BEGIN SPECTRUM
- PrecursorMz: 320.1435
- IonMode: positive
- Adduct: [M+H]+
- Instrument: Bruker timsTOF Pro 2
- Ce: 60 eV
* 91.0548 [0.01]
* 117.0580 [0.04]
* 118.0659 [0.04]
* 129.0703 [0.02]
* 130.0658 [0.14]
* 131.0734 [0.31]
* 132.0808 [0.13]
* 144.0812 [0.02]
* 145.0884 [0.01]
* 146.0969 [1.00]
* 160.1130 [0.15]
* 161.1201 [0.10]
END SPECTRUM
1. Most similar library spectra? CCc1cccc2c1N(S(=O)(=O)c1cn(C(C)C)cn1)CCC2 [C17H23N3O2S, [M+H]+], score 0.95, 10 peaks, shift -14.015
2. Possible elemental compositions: C10H20F3N3O5 (+2.3 ppm), C16H21N3O2S (+2.4 ppm), C14H26NO3PS (-2.8 ppm), C14H23FNO4P (+4.2 ppm), C8H20ClF2N7O2 (+8.5 ppm); 43 CHNOPSFCl formulas within 10 ppm
3. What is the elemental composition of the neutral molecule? C16H21N3O2S
4. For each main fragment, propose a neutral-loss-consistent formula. 160.1130 C11H14N+, 146.0969 C10H12N+, 132.0808 C9H10N+, 131.0734 C9H9N+, 130.0658 C9H8N+
5. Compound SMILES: CCc1cccc2c1N(S(=O)(=O)c1cn(C)c(C)n1)CCC2
